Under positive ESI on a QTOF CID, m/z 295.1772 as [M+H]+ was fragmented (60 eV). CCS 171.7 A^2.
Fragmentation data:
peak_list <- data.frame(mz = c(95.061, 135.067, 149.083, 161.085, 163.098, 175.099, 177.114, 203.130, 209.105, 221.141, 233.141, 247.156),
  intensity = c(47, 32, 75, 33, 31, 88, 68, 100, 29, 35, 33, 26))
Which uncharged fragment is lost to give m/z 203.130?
C3H8O3
Elemental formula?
C14H22N4O3
IHD?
6
Which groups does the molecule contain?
alcohol, aniline nitrogen, piperidine, pyrimidine
What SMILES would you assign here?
OCC1CCCN(c2cc(NC3COCC3O)ncn2)C1
Identified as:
rac-(3R,4R)-4-({6-[3-(hydroxymethyl)piperidin-1-yl]pyrimidin-4-yl}amino)oxolan-3-ol
